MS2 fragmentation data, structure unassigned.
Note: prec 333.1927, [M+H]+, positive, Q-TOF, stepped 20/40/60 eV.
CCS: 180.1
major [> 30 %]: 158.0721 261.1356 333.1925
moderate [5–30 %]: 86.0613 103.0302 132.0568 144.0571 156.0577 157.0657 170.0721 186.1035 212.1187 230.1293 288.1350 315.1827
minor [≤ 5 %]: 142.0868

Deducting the [M+H]+ adduct from the precursor gives 333.1927 - 1.0073 = 332.1854 Da.
26 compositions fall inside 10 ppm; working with C17H24N4O3 (+1.8 ppm; RDBE 8).
Which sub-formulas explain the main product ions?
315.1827 C17H23N4O2+, loss of water (H2O)
261.1356 C13H17N4O2+, loss of C4H8O
230.1293 C13H16N3O+, loss of C4H9NO2
186.1035 C11H12N3+, loss of C6H13NO3
158.0721 C9H8N3+, loss of C8H17NO3
Spectrum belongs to 2-{[4-(4-cyanopyridin-2-yl)-6,6-dimethylmorpholin-2-yl]methoxy}-N,N-dimethylacetamide (C17H24N4O3); structure given as CN(C)C(=O)COCC1CN(c2cc(C#N)ccn2)CC(C)(C)O1.
